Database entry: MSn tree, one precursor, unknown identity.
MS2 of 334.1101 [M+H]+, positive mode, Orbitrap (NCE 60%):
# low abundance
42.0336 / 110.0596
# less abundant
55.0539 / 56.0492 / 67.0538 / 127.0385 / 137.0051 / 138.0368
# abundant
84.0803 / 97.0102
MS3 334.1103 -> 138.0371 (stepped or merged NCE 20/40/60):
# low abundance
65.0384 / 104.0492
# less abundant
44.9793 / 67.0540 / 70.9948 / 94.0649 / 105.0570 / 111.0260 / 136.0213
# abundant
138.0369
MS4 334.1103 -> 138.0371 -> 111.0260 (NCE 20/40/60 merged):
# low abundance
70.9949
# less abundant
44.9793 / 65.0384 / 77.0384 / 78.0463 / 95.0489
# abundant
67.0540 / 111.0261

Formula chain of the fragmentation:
C17H20NO4S+ -(C10H12O4)-> C7H8NS+ -(CHN)-> C6H7S+
FORMULA	C17H19NO4S
SMILES	O=c1cc(OC2CCN(C(=O)Cc3ccsc3)CC2)cc(C)o1
